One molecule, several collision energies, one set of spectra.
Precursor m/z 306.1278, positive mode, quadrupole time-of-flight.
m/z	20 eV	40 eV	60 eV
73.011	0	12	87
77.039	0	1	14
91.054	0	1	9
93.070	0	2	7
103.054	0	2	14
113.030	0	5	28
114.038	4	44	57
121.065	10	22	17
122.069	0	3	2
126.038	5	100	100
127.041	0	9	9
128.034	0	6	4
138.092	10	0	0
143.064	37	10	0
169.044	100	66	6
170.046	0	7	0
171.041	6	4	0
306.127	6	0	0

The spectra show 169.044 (C7H9N2OS+) as the strongest signal at low energy, with 126.038 (C6H8NS+) taking its place at high energy.
1. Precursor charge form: [M+H]+
2. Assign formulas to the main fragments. 169.044 C7H9N2OS+; 143.064 C6H11N2S+; 126.038 C6H8NS+; 121.065 C8H9O+; 114.038 C5H8NS+; 113.030 C5H7NS+; 103.054 C8H7+; 77.039 C6H5+
3. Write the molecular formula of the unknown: C15H19N3O2S
4. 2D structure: Cc1cnc(CCNC(=O)NCCc2ccc(O)cc2)s1
5. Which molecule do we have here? 1-[2-(4-hydroxyphenyl)ethyl]-3-[2-(5-methyl-1,3-thiazol-2-yl)ethyl]urea
